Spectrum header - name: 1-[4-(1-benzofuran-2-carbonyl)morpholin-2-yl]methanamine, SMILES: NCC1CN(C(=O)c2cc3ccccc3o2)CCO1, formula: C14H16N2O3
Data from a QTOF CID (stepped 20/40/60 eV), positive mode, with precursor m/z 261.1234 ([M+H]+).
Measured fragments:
over 30%:
89.039 [C7H5+] 145.029 [C9H5O2+] 244.098 [C14H14NO3+] 261.125 [C14H17N2O3+]
5 to 30%:
100.076 [C5H10NO+] 188.071 [C11H10NO2+] 189.055 [C11H9O3+] 206.082 [C11H12NO3+]
up to 5%:
143.082 [C6H11N2O2+]
